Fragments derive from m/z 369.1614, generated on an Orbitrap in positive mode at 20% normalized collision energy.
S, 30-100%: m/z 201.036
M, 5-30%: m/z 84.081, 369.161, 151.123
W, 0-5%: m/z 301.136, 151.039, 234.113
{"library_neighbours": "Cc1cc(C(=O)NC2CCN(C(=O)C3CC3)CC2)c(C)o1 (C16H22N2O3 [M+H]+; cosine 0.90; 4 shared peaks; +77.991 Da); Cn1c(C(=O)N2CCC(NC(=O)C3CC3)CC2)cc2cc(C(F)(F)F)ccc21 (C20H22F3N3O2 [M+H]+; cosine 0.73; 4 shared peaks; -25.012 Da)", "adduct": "[M+H]+", "formula": "C18H22F2N2O4", "fragments": "301.136 C14H19F2N2O3+, 201.036 C9H7F2O3+, 151.123 C9H15N2+, 84.081 C5H10N+", "groups": "amide; methoxy; benzene ring; piperidine", "smiles": "C1CC(NC(=O)C2CC2)CCN1C(=O)c1ccc(OC)c(OC(F)F)c1"}
